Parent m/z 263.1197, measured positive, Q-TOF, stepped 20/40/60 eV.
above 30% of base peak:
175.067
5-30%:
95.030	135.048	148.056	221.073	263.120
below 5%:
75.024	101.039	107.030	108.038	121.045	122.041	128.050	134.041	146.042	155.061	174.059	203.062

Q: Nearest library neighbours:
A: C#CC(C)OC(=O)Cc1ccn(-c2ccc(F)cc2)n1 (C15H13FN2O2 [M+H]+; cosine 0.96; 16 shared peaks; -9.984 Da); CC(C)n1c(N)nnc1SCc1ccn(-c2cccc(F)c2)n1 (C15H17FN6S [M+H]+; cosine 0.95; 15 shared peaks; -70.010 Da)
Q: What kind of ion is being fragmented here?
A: [M+H]+
Q: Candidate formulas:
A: C16H19ClO (-0.1 ppm), C14H15FN2O2 (+2.5 ppm), C12H20FO3P (-3.8 ppm), C7H12F2N8O (+8.4 ppm); 17 CHNOPSFCl formulas within 10 ppm
Q: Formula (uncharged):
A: C14H15FN2O2
Q: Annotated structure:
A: CCCOC(=O)Cc1ccn(-c2ccc(F)cc2)n1
